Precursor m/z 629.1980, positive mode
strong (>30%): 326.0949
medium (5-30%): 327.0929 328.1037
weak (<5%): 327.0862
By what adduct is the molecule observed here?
[2M+Na]+
What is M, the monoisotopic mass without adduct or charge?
303.1041
Determine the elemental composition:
C15H17N3O2S
IHD?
9
Instrument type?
Bruker timsTOF Pro 2
CE:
60 eV
Collision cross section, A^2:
264.4
